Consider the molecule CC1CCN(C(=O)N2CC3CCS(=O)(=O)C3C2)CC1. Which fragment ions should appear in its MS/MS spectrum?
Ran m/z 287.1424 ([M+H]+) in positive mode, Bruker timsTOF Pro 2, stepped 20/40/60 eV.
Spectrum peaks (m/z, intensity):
+++ over 30%: 126.092 [C7H12NO+] / 287.143 [C13H23N2O3S+] | ++ 5 to 30%: 83.086 [C6H11+] / 188.038 [C7H10NO3S+] | + up to 5%: 84.082 [C5H10N+] / 79.055 [C6H7+] / 81.070 [C6H9+] / 97.065 [C6H9O+]
